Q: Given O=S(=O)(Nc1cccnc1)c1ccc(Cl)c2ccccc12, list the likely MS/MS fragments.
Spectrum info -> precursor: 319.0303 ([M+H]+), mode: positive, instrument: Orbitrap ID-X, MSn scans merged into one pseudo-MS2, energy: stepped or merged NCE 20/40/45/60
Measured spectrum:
41.026 156
67.042 865
93.045 99
94.052 999
157.006 25
319.030 863
